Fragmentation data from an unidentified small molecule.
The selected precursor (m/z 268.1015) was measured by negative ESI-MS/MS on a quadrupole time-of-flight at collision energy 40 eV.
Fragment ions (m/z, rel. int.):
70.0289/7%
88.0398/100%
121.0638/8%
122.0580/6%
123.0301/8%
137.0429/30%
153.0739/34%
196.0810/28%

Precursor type [M-H]-; M(neutral) = 268.1015 + 1.0073 = 269.1088 Da.
My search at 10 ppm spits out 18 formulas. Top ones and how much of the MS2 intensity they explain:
C13H19NO3S +0.8 ppm, 93%
C8H14F3N5O2 -4.4 ppm, 96%
C10H17F2NO5 +4.8 ppm, 96%
No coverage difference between C13H19NO3S and C8H14F3N5O2 was observed; formula = C13H19NO3S (+0.8 ppm, RDBE 5).
Working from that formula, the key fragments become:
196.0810 C10H14NOS-, loss of C3H4O2
153.0739 C9H13S-, loss of C4H5NO3
137.0429 C8H9S-, loss of C5H9NO3
88.0398 C3H6NO2-, loss of C10H12OS
70.0289 C3H4NO-, loss of C10H14O2S
Likely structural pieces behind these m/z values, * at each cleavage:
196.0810 *NC(=O)CCCc1cc(C)sc1C
153.0739 *CCCc1cc(C)sc1C
137.0429 *CCc1cc(C)sc1C
88.0398 *NCCC(=O)O
So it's Cc1cc(CCCC(=O)NCCC(=O)O)c(C)s1, which fits C13H19NO3S.
